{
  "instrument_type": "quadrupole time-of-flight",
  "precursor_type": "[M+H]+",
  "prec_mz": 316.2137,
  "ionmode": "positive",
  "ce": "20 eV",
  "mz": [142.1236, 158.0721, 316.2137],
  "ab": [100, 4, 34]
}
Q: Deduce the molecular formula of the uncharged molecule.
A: C17H25N5O
Q: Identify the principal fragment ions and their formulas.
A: 158.0721 C9H8N3+, 142.1236 C8H16NO+
Q: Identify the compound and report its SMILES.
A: c1ncn(-c2ccc(CNCC3CCN(CCO)CC3)cc2)n1
